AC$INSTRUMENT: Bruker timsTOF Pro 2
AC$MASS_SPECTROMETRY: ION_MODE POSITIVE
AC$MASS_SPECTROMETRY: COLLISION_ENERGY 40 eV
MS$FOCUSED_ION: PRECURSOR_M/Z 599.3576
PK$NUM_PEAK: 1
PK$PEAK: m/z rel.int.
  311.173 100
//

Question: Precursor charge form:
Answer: [2M+Na]+
Question: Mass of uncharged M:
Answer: 288.1838
Question: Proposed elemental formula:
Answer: C17H24N2O2
